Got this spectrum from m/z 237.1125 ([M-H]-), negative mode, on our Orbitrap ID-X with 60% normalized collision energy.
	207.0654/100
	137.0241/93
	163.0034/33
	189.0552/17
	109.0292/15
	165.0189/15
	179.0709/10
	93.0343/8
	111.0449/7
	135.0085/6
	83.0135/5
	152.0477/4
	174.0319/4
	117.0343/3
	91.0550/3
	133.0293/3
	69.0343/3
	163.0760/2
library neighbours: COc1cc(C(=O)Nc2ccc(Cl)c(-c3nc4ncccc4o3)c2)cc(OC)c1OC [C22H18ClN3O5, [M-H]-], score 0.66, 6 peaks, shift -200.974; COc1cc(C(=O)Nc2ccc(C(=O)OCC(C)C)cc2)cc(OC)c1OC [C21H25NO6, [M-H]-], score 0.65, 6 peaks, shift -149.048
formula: C13H18O4
class: Organic oxygen compounds > Organooxygen compounds > Carbonyl compounds
smiles: O(C)c1cc(O)c(CC)c(O)c1C(=O)CCC
name: Deoxyphomalone
